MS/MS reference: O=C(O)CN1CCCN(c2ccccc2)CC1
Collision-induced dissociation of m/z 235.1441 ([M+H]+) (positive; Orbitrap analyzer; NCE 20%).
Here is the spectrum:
235.1444:100
207.1133:4
189.1389:8
134.0965:11
132.0809:4
120.0809:3
116.0706:9
